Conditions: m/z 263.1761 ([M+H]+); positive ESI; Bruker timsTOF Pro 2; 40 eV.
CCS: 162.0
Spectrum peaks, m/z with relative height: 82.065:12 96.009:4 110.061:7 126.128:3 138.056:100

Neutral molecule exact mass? 262.1681. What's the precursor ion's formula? C15H23N2O2+. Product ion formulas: 138.056 C7H8NO2+, 110.061 C6H8NO+, 96.009 C4H2NO2+, 82.065 C5H8N+. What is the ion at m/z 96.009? C4H2NO2+. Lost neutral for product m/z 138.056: C8H15N. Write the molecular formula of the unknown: C15H22N2O2. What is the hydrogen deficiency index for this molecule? 6. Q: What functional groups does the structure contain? amide; pyrrolidine. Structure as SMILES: C1CCC2CN(C(=O)c3ncoc3C(C)C)CC2C1. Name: 2-[5-(propan-2-yl)-1,3-oxazole-4-carbonyl]-octahydro-1H-isoindole.
